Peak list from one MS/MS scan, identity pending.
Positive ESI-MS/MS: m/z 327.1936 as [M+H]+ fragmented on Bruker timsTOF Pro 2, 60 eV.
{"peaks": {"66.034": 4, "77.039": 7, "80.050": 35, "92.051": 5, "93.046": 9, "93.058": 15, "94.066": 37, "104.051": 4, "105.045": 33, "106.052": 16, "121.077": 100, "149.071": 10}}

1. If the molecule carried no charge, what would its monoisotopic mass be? 326.1855
2. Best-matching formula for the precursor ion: C17H23N6O+
3. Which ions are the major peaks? 149.071 C8H9N2O+; 121.077 C7H9N2+; 106.052 C6H6N2+; 105.045 C6H5N2+; 94.066 C6H8N+; 93.058 C6H7N+; 93.046 C5H5N2+; 80.050 C5H6N+
4. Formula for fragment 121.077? C7H9N2+
5. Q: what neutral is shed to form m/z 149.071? C9H14N4
6. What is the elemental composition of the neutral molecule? C17H22N6O
7. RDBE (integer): 10
8. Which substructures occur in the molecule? amide, pyrazole
9. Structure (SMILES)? Cn1ncc(C(=O)N2CCCN(c3cccnn3)CC2)c1C1CC1
